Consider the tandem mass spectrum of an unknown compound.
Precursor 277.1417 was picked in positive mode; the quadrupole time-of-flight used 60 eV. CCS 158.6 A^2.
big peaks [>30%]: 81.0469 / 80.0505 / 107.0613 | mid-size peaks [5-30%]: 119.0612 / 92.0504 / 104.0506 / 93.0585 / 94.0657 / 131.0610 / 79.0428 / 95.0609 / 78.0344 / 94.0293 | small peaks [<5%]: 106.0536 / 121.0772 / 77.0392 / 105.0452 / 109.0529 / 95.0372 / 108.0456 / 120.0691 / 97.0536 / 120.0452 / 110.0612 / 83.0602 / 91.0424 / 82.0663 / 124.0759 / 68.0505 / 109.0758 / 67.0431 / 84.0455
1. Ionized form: [M+H]+
2. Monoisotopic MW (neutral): 276.1335
3. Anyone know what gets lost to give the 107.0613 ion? C6H10N4O2
4. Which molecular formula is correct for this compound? C12H16N6O2
5. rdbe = 8
6. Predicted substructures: amide; methoxy; pyrrolidine; pyrazole
7. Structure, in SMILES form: COC1CN(C(=O)Cn2cccn2)CC1c1c[nH]nn1
